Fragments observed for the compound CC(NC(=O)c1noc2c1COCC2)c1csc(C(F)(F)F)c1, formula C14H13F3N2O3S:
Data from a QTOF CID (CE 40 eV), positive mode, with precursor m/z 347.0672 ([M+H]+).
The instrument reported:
(179.014,100); (159.008,28); (152.034,24) = C7H6NO3+; (139.002,14); (115.002,11) = C5H4FS+; (110.019,6) = C6H6S+; (124.038,5) = C6H6NO2+; (108.046,3); (80.015,3); (93.992,3) = C4NO2+
(110.013,3); (96.047,2)
